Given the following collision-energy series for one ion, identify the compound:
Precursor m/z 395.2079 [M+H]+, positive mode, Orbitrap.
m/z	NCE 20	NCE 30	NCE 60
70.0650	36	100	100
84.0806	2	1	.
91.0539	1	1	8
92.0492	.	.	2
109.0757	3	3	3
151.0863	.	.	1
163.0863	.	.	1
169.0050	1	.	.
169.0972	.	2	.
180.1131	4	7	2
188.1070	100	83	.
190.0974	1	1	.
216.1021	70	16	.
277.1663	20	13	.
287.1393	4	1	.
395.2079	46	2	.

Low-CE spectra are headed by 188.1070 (C12H14NO+); high-CE spectra are headed by 70.0650 (C4H8N+).
Annotated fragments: 277.1663 C14H21N4O2+, 216.1021 C13H14NO2+, 188.1070 C12H14NO+, 70.0650 C4H8N+
Chemical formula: C22H26N4O3
Connectivity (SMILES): O=C(CCNC(=O)C1CCCN1C(=O)Cc1ccccc1)NCc1cccnc1
